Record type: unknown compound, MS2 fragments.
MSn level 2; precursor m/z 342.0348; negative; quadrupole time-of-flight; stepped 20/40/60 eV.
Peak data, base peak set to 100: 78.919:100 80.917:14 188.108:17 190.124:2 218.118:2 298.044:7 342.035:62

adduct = [M-H]-
formula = C14H18BrNO4
smiles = COc1ccc(C(=O)NC(CC(C)C)C(=O)O)cc1Br
